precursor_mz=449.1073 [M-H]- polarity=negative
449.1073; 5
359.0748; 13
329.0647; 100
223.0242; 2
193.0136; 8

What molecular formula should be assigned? C21H22O11. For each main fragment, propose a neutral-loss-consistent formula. 359.0748 C18H15O8-; 329.0647 C17H13O7-; 193.0136 C9H5O5-. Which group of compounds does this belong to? Flavonoid glycosides. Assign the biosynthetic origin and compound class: Shikimates and Phenylpropanoids > Flavonoids. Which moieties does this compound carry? ketone, phenol, alcohol, benzene ring. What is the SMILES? C1(=O)CC(c2ccc(O)c(O)c2)Oc2cc(O)c(C3OC(CO)C(O)C(O)C3O)c(O)c21. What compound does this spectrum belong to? 2-(3,4-dihydroxyphenyl)-5,7-dihydroxy-6-[3,4,5-trihydroxy-6-(hydroxymethyl)oxan-2-yl]-2,3-dihydrochromen-4-one. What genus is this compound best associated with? Aspalathus. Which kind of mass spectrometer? Orbitrap ID-X. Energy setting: 20% (normalized).
